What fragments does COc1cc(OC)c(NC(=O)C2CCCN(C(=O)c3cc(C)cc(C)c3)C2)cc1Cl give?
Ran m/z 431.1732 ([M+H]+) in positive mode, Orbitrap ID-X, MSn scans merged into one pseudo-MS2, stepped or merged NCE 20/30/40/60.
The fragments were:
[77.038, 253] "C6H5+" / [79.054, 272] "C6H7+" / [95.049, 152] "C6H7O+" / [103.054, 153] "C8H7+" / [105.070, 305] "C8H9+" / [123.080, 178] / [133.065, 1000] "C9H9O+" / [244.133, 775] "C15H18NO2+".
